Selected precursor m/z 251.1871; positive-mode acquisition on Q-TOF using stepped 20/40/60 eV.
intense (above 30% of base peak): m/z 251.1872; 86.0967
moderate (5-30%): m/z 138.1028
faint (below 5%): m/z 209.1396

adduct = [M+H]+
formula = C13H22N4O
rdbe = 5
smiles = CC(C)N(C)CC(=O)Nc1c2c(nn1C)CCC2
